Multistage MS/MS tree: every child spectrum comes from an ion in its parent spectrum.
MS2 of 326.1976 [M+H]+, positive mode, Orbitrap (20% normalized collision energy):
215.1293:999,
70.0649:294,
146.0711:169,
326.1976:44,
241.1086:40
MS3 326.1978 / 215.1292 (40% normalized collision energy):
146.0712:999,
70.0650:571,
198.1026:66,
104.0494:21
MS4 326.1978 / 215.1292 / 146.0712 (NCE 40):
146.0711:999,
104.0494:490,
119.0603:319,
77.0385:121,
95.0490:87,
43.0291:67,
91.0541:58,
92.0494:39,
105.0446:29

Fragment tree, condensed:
C18H24N5O+, minus C6H9NO gives C12H15N4+, minus C4H7N gives C8H8N3+
FORMULA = C18H23N5O
SMILES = O=C(NC1CCCC1)N1CCCC1c1nc(-c2ccccc2)n[nH]1
